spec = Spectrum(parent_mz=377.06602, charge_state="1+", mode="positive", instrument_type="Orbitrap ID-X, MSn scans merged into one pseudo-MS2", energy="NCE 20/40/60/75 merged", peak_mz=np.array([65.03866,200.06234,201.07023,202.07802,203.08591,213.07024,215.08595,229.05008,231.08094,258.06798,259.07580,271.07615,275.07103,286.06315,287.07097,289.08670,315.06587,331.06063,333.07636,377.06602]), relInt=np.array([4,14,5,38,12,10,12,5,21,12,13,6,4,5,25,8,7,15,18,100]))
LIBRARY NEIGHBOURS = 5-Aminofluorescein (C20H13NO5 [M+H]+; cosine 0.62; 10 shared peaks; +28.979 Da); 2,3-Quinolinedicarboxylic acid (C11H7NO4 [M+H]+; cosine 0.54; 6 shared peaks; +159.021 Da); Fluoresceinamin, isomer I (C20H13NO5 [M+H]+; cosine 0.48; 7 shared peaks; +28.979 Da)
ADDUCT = [M+H]+
CANDIDATE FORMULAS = C8H10F5N8O2P (+0.8 ppm), C21H12O7 (+1.2 ppm), C11H14Cl2F4N6 (-1.5 ppm), C15H13FN6OS2 (+3.0 ppm); 88 CHNOPSFCl formulas within 5 ppm
FORMULA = C21H12O7
PRECURSOR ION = C21H13O7+
NEUTRAL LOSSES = CO2 (carbon dioxide) to 333.07636, CH2O2 (formic acid (or H2O + CO)) to 331.06063
NAME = 5-Carboxyfluorescein
SMILES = O=C(O)c1ccc2c(c1)C(=O)OC21c2ccc(O)cc2Oc2cc(O)ccc21
